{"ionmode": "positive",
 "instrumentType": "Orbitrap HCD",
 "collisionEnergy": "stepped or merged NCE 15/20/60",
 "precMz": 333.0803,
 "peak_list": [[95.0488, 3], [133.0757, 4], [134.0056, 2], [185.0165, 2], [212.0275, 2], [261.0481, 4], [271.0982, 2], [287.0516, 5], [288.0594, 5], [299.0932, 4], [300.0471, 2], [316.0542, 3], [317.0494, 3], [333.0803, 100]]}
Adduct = [M+H]+
Formula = C18H12N4OS
Fragments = 288.0594 C17H10N3S+; 287.0516 C17H9N3S+
Smiles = Cc1nn(-c2ccccc2)c2[nH]c(=O)c(C#N)c(-c3cccs3)c12
